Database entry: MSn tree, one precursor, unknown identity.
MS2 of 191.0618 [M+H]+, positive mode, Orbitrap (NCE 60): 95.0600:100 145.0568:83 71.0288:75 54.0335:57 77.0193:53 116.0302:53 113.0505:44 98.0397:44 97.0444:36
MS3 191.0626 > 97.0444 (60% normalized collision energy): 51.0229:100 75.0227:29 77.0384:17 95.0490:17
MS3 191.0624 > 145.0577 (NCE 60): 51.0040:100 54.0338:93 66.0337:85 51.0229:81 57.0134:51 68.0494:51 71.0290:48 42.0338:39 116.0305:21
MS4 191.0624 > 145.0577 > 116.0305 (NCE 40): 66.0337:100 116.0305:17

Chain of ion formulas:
C7H9F2N2O2+ -(CH2O2)-> C6H7F2N2+ -(CH3N)-> C5H4F2N+
Question: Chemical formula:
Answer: C7H8F2N2O2
Question: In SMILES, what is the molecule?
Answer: c1(C)cc(C(F)F)n(CC(=O)O)n1
